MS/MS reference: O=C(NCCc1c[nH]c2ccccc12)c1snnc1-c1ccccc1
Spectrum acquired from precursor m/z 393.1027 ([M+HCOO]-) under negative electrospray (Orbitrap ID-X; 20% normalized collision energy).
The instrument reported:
• 133.0106 (100)
• 185.0706 (29)
• 41.9980 (11)
• 347.0958 (4)
